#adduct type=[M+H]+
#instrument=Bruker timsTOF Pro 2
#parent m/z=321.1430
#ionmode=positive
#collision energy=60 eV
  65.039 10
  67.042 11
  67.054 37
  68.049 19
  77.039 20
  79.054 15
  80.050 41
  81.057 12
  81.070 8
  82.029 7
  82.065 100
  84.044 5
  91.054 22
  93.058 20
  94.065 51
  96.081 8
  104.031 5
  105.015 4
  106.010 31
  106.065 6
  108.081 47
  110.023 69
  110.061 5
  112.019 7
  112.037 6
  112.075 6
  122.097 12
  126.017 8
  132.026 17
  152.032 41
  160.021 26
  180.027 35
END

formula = C14H19F3N2O3
name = 3-(2-cyclopropyl-6-methylmorpholin-4-yl)-1-(2,2,2-trifluoroethyl)pyrrolidine-2,5-dione
smiles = CC1CN(C2CC(=O)N(CC(F)(F)F)C2=O)CC(C2CC2)O1
